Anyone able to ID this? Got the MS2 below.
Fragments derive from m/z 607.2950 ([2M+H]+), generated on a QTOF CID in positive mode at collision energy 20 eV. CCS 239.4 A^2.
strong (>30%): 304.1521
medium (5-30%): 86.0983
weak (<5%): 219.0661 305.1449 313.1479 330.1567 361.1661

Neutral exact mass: 303.1444. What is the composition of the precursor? C26H35N14O4+. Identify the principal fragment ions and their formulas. 304.1521 C13H18N7O2+; 86.0983 C5H12N+. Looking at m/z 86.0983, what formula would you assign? C5H12N+. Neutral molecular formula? C13H17N7O2. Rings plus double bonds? 9. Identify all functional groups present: secondary amine. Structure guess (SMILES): CC(C)(C)C(NCc1ccon1)c1nc(-c2nnc[nH]2)no1.
